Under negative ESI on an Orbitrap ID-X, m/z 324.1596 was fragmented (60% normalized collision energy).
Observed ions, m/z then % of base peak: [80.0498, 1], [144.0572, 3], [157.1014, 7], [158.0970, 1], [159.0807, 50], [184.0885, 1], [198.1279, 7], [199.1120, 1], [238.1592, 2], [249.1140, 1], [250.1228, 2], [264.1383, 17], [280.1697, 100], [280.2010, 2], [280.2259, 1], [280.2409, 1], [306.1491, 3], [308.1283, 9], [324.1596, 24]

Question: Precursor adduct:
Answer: [M-H]-
Question: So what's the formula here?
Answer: C20H23NO3
Question: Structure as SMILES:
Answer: Cc1cc(C)c(-c2c(O)[nH]c3c(c2=O)C(=O)CC(C)(C)C3)c(C)c1
